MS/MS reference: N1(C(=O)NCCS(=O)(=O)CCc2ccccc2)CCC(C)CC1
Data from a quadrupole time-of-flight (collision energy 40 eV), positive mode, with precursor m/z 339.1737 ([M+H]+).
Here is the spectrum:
83.0861 <36> 84.0812 <11> 97.0652 <7> 98.0970 <7> 100.1127 <10> 105.0703 <4> 126.0921 <100>
